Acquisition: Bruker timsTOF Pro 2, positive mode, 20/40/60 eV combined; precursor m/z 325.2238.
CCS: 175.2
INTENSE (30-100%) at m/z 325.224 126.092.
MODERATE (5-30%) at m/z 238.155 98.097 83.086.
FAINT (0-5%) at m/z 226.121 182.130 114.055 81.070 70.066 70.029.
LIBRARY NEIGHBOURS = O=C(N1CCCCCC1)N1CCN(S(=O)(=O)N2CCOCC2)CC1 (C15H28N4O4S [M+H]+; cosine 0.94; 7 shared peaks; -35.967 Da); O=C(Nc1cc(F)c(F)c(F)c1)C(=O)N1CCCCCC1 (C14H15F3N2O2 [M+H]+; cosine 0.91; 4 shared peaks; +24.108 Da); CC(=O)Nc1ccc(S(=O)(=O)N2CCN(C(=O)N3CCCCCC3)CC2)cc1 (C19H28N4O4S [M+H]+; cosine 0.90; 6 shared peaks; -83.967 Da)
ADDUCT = [M+H]+
FORMULA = C16H28N4O3
GROUPS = urea; piperazine; morpholine
SMILES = O=C(N1CCCCCC1)N1CCN(C(=O)N2CCOCC2)CC1
